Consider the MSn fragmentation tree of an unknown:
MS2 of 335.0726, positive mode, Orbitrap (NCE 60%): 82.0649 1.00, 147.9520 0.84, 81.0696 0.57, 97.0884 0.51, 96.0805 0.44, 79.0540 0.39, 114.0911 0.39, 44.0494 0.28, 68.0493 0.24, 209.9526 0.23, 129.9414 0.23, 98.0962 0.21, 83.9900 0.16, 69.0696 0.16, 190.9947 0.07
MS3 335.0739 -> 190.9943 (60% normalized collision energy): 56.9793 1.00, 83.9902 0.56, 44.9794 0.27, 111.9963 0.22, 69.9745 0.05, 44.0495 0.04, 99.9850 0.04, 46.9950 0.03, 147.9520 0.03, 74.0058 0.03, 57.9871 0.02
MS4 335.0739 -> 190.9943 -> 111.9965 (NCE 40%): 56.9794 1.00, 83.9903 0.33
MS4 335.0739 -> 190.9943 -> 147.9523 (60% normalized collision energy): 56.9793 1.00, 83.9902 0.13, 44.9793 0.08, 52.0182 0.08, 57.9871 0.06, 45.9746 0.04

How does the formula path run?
C12H19N2O5S2+ -(C7H12O3)-> C5H7N2O2S2+ -(C2H5N)-> C3H2NO2S2+
Precursor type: [M+H]+
Formula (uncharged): C12H18N2O5S2
Assigned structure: CCOCC1CCCN(S(=O)(=O)c2csnc2C(=O)O)C1
Compound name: 4-{[3-(ethoxymethyl)piperidin-1-yl]sulfonyl}-1,2-thiazole-3-carboxylic acid
